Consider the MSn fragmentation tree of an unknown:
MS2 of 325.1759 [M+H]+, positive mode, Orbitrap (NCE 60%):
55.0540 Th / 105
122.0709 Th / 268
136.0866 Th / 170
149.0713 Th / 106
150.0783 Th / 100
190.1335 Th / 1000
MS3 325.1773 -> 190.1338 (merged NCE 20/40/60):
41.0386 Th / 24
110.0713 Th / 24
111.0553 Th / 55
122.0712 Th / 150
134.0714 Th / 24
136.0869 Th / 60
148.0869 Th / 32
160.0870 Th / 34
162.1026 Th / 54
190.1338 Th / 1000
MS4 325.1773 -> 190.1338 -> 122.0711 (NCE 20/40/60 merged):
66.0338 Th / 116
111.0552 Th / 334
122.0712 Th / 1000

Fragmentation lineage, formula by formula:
C17H21N6O+ -(C6H5N3O)-> C11H16N3+ -(C5H8)-> C6H8N3+
1. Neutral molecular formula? C17H20N6O
2. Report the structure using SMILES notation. Cc1cnc(N2CCC(COc3ccc4nccn4n3)CC2)nc1
3. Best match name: 2-[4-({imidazo[1,2-b]pyridazin-6-yloxy}methyl)piperidin-1-yl]-5-methylpyrimidine
